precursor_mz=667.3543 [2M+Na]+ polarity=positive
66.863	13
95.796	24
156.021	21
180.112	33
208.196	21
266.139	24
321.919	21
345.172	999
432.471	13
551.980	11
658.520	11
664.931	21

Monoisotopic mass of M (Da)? 322.1827. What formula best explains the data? C16H26N4OS. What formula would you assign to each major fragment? 345.172 C16H26N4NaOS+. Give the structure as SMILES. CCC(CSC)NC(=O)Nc1ccc(N2CCCC2)nc1C. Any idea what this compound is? 1-[2-methyl-6-(pyrrolidin-1-yl)pyridin-3-yl]-3-[1-(methylsulfanyl)butan-2-yl]urea. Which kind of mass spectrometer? Bruker timsTOF Pro 2. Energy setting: stepped 20/40/60 eV. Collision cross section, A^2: 268.6.
